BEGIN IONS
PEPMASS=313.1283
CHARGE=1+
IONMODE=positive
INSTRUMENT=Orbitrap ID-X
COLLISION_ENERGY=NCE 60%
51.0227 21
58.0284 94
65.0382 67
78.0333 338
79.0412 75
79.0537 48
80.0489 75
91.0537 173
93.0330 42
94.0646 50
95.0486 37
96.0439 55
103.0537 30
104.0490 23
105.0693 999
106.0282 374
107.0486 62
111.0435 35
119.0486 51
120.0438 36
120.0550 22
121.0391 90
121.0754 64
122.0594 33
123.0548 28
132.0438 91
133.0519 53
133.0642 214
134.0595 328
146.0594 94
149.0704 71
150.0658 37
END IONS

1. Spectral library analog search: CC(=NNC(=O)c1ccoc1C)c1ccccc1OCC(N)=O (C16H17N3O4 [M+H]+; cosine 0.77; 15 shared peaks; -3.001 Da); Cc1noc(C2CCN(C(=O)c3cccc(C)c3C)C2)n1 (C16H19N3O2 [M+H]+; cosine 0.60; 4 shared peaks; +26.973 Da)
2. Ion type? [M+H]+
3. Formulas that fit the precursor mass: C11H17ClN8O (-1.2 ppm), C16H19ClF2N2 (+1.7 ppm), C16H24O2S2 (-2.4 ppm), C16H16N4O3 (-3.9 ppm), C16H21FO3S (+4.7 ppm); 23 CHNOPSFCl formulas within 5 ppm
4. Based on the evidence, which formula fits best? C16H16N4O3
5. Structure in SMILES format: CC(=NNC(=O)c1cccnc1)c1ccccc1OCC(N)=O
